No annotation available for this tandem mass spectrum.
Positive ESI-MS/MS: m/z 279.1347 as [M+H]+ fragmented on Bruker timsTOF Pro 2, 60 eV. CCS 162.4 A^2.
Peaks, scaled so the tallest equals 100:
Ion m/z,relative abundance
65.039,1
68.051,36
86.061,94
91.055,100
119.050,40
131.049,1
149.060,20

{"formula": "C14H18N2O4", "smiles": "O=C(NCCc1ccc2c(c1)OCO2)C1CC(O)CN1"}
